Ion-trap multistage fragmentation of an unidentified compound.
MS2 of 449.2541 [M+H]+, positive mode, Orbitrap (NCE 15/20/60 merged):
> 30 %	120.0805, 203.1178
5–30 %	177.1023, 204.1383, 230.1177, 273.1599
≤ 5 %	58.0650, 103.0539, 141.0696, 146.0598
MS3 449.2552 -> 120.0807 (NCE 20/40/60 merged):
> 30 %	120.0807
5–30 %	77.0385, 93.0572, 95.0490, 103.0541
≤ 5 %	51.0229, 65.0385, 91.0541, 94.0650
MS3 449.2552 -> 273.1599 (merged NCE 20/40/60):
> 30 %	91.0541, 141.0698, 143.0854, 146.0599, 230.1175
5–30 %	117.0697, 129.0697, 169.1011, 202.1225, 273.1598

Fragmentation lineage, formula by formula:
C26H33N4O3+ -(C18H23N3O3)-> C8H10N+
C26H33N4O3+ -(C10H12N2O)-> C16H21N2O2+
{"formula": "C26H32N4O3", "smiles": "CC(NC(=O)N1CC(c2ccccc2)C2COCCC21)c1ccc(NC(=O)NC2CC2)cc1"}
